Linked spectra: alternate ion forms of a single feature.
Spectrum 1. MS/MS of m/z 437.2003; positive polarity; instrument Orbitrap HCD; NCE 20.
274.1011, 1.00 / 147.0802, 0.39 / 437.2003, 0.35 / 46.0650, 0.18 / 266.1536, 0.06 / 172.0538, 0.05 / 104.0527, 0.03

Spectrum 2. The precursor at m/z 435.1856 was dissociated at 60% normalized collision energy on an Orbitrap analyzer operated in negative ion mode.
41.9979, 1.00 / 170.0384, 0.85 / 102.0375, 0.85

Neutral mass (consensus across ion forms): 436.1930 from 437.2003 as [M+H]+, 436.1929 from 435.1856 as [M-H]-
Q: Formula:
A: C24H28N4O2S
Q: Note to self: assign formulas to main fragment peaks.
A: from the [M+H]+ precursor, 274.1011 C14H16N3OS+; 266.1536 C18H20NO+; 172.0538 C6H10N3OS+; 147.0802 C10H11O+
Q: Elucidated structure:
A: CC(C)c1ccc(C(=O)NC(Cc2ccccc2)c2nnc(N3CCSCC3)o2)cc1
